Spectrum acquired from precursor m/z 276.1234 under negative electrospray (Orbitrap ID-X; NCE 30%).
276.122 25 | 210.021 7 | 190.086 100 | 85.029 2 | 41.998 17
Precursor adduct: [M-H]-. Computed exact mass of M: 277.1314. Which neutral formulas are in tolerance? C10H20ClN5O2 (+0.4 ppm), C9H20N5O3P (+1.1 ppm), C13H21F2NOS (-1.9 ppm), C15H19NO4 (-2.6 ppm); 8 CHNOPSFCl formulas within 5 ppm. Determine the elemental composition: C15H19NO4. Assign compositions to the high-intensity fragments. 190.086 C11H12NO2-, 41.998 CNO-. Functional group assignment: carboxylic acid; amide; benzene ring. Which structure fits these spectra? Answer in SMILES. CC(CNC(=O)c1cccc(C2CCOC2)c1)C(=O)O.
